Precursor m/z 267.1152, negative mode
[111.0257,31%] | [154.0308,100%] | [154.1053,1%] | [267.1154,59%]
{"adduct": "[M-H]-", "formula": "C13H17FN2O3", "precursor_ion": "C13H16FN2O3-", "fragments": "154.0308 C7H5FNO2-; 111.0257 C6H4FO-", "smiles": "CCCNC(=O)CCNC(=O)c1c(O)cccc1F", "instrument": "Bruker timsTOF Pro 2", "collision_energy": "20 eV", "ccs": "158.9"}
